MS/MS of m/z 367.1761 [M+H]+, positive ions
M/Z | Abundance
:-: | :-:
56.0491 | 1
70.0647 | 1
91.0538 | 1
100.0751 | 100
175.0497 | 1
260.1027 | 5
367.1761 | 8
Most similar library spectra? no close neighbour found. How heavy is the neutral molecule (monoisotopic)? 366.1692. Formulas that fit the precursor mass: C20H22N4O3 (-1.0 ppm), C12H24ClFN8O2 (-1.8 ppm), C17H31FO3S2 (-2.8 ppm); 33 CHNOPSFCl formulas within 5 ppm. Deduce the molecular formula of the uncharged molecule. C20H22N4O3. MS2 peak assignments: 260.1027 C13H14N3O3+, 100.0751 C5H10NO+. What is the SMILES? O=C(NCc1ccccc1)Nc1ccc2onc(CN3CCOCC3)c2c1. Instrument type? Orbitrap ID-X. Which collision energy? 30% (normalized).
